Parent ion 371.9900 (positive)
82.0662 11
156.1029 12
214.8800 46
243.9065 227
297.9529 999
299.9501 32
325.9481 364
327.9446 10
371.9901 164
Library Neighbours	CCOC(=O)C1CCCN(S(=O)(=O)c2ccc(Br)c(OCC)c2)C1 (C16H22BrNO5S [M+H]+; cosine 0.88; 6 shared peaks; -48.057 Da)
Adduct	[M+H]+
Neutral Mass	370.9820
Candidate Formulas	C10H7FN7O2PS2 (+0.8 ppm), C12H15Cl2NO4S2 (+2.1 ppm), C20H6NO3PS (+5.7 ppm); 142 CHNOPSFCl formulas within 10 ppm
Formula	C12H15Cl2NO4S2
Fragments	325.9481 C10H10Cl2NO3S2+; 297.9529 C9H10Cl2NO2S2+; 243.9065 C5H4Cl2NO2S2+
Groups	ester; sulfonamide; piperidine; thiophene; aryl chloride
Smiles	CCOC(=O)C1CCN(S(=O)(=O)c2cc(Cl)sc2Cl)CC1
Instrument	Bruker timsTOF Pro 2
Collision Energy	20 eV
Ccs	173.1
